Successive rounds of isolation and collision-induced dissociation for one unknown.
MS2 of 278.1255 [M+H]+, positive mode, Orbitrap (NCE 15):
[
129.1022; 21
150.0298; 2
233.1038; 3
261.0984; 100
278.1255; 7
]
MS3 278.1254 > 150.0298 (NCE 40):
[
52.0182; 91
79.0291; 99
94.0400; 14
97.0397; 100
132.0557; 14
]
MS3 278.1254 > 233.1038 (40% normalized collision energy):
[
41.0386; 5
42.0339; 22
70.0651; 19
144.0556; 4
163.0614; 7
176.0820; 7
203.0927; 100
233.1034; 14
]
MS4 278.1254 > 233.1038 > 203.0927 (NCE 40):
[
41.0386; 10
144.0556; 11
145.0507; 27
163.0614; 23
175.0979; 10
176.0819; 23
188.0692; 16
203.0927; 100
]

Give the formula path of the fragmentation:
C12H16N5O3+ -(C6H12N2O)-> C6H4N3O2+
C12H16N5O3+ -(CH3NO)-> C11H13N4O2+ -(CH2O)-> C10H11N4O+
Question: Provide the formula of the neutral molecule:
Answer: C12H15N5O3
Question: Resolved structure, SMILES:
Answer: CC1CN(C(=O)c2nccnc2C(N)=O)CC(=O)N1C
